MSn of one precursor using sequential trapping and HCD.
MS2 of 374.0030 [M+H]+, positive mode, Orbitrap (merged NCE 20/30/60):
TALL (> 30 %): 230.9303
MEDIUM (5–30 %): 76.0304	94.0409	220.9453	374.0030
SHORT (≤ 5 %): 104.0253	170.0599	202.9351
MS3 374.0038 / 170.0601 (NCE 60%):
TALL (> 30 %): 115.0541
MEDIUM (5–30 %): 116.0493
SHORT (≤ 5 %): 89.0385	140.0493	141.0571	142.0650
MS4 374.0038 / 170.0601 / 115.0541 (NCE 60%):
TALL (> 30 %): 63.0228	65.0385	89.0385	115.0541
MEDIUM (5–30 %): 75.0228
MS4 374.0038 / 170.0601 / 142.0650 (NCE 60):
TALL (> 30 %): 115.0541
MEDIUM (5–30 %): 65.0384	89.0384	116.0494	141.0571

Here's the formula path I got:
C17H13INO+, minus C6H5I gives C11H8NO+, minus C2HNO gives C9H7+
C17H13INO+, minus C6H5I gives C11H8NO+, minus CO gives C10H8N+
Formula: C17H12INO
Name: (4-iodophenyl)(4-phenyl-1H-pyrrol-3-yl)methanone
Smiles: O=C(c1ccc(I)cc1)c1c[nH]cc1-c1ccccc1
